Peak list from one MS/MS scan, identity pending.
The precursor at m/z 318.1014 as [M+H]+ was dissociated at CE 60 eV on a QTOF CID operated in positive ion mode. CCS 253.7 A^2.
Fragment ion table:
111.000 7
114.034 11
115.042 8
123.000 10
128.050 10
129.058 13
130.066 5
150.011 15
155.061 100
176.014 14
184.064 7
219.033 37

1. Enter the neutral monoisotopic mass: 317.0931
2. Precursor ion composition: C16H17ClN3O2+
3. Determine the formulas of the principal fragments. 219.033 C11H8ClN2O+, 155.061 C10H7N2+, 111.000 C6H4Cl+
4. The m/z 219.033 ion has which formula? C11H8ClN2O+
5. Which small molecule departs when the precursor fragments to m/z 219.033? C5H9NO
6. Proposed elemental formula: C16H16ClN3O2
7. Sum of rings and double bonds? 10
8. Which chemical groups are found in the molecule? amide; benzene ring; pyrazole; aryl chloride
9. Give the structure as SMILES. Cc1cc(C(=O)N2CCC23COC3)nn1-c1cccc(Cl)c1
